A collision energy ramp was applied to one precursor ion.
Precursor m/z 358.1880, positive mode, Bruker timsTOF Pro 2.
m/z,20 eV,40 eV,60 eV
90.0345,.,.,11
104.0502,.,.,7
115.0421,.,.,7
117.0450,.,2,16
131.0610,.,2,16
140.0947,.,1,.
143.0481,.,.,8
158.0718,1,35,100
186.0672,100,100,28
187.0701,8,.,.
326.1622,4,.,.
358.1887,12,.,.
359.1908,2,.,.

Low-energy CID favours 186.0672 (C10H8N3O+), whereas high-energy CID favours 158.0718 (C9H8N3+).
1. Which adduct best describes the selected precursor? [M+H]+
2. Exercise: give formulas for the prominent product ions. 186.0672 C10H8N3O+, 158.0718 C9H8N3+, 131.0610 C8H7N2+, 117.0450 C7H5N2+, 90.0345 C6H4N+
3. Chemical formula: C18H23N5O3
4. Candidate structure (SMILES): COCCN1CCCN(C(=O)c2ccc(-c3ncn(C)n3)cc2)CC1=O
5. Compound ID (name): 1-(2-methoxyethyl)-4-[4-(1-methyl-1H-1,2,4-triazol-3-yl)benzoyl]-1,4-diazepan-2-one
